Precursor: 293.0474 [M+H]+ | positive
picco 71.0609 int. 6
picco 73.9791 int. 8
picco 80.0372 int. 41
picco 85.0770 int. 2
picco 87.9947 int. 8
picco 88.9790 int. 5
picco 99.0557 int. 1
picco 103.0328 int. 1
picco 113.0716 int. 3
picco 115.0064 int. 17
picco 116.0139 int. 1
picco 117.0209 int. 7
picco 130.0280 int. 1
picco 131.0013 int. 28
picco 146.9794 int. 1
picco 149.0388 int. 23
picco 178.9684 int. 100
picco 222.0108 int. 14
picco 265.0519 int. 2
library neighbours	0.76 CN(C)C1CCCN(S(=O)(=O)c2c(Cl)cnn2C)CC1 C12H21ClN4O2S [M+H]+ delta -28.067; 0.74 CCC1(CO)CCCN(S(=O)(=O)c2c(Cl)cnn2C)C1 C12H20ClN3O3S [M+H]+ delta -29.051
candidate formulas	C9H13ClN4O3S (+1.5 ppm), C8H13N4O4PS (+2.1 ppm), C10H11F2N2O4P (-8.0 ppm); 62 CHNOPSFCl formulas within 10 ppm
formula	C9H13ClN4O3S
smiles	CC1C(=O)NCCN1S(=O)(=O)c1c(Cl)cnn1C
instrument	Bruker timsTOF Pro 2
collision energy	40 eV
ccs	159.1
